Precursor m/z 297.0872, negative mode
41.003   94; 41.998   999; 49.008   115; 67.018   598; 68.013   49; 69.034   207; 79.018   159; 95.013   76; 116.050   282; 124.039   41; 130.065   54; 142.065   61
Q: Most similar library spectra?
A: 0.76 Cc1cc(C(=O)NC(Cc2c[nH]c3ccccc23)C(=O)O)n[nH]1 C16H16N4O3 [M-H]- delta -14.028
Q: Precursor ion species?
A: [M-H]-
Q: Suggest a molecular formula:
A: C16H14N2O4
Q: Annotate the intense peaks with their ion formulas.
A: 116.050 C8H6N-, 95.013 C5H3O2-, 79.018 C5H3O-, 69.034 C4H5O-, 67.018 C4H3O-, 49.008 C4H-, 41.998 CNO-, 41.003 C2HO-
Q: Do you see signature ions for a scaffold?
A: 41.998 = cyanate
Q: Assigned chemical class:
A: Amino acids, peptides, and analogues
Q: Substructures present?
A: carboxylic acid, amide, benzene ring, indole, furan
Q: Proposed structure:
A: O=C(NC(Cc1c[nH]c2ccccc12)C(=O)O)c1ccco1
Q: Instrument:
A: Orbitrap ID-X
Q: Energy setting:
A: NCE 60%
